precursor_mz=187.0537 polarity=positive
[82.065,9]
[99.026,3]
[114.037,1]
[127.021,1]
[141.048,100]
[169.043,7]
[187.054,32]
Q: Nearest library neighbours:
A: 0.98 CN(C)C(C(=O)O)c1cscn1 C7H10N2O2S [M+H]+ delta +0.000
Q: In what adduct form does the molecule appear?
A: [M+H]+
Q: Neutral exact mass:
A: 186.0463
Q: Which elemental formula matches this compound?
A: C7H10N2O2S
Q: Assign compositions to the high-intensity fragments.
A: 169.043 C7H9N2OS+; 141.048 C6H9N2S+
Q: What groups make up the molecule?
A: carboxylic acid, thiazole
Q: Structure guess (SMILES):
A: CC(C)c1sc(N)nc1C(=O)O
Q: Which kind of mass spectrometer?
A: Orbitrap ID-X
Q: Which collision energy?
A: 30% (normalized)
